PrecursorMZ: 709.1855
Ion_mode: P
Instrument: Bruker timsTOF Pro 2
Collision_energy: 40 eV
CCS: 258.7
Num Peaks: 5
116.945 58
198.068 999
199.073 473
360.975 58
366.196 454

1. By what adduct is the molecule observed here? [2M+H]+
2. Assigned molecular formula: C18H15ClN4O2
3. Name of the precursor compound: N-(4-chloro-2-methoxyphenyl)-3-[(pyrazin-2-yl)amino]benzamide
4. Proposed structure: COc1cc(Cl)ccc1NC(=O)c1cccc(Nc2cnccn2)c1
